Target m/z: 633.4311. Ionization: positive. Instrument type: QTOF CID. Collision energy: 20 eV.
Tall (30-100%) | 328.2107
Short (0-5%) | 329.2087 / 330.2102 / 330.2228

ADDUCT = [2M+Na]+
NEUTRAL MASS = 305.2216
FORMULA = C16H27N5O
